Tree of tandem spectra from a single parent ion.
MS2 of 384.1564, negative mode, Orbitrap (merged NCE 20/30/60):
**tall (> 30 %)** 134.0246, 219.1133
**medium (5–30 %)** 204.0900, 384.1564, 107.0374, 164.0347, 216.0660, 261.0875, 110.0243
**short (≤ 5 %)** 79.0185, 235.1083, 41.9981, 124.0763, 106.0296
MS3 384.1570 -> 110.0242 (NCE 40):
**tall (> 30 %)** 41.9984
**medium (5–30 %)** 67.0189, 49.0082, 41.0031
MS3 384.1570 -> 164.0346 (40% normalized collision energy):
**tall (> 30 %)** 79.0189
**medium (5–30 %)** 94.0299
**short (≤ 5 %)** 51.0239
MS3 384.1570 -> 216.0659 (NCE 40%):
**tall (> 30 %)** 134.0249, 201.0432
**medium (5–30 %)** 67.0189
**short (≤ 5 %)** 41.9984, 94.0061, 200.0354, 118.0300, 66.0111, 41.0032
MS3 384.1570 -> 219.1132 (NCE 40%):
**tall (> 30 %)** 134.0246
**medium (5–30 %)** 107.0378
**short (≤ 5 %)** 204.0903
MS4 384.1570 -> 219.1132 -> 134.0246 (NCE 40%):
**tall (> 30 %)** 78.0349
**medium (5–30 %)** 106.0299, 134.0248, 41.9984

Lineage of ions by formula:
C20H22N3O5- -(C15H18N2O3)-> C5H4NO2-
C20H22N3O5- -(C12H16N2O2)-> C8H6NO3-
C20H22N3O5- -(C8H12N2O2)-> C12H10NO3-
C20H22N3O5- -(C8H7NO3)-> C12H15N2O2- -(C5H11N)-> C7H4NO2-
Question: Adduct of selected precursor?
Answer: [M-H]-
Question: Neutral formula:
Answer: C20H23N3O5
Question: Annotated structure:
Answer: COc1ccc(NC(=O)C2CCCN2C(=O)C(C)NC(=O)c2ccco2)cc1
